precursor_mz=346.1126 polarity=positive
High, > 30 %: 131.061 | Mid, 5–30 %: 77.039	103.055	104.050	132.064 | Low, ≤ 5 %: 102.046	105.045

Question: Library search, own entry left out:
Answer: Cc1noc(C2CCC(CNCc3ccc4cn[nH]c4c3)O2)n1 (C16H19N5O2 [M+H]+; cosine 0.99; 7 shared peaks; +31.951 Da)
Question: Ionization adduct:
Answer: [M+H]+
Question: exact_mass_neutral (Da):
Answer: 345.1044
Question: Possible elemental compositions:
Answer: C9H20ClN5O7 (+0.6 ppm), C10H19Cl2F2N7 (+1.8 ppm), C18H17ClFN3O (+2.6 ppm), C14H23Cl2F2NO2 (-6.0 ppm); 73 CHNOPSFCl formulas within 10 ppm
Question: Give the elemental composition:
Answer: C18H17ClFN3O
Question: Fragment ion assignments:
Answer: 131.061 C8H7N2+; 103.055 C8H7+; 77.039 C6H5+
Question: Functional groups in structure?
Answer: tertiary amine; benzene ring; morpholine; pyrazole; aryl fluoride; aryl chloride
Question: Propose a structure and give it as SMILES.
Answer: Fc1ccc(C2CN(Cc3ccc4cn[nH]c4c3)CCO2)c(Cl)c1
Question: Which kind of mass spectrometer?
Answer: Bruker timsTOF Pro 2
Question: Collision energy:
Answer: 60 eV
Question: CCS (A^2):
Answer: 182.2
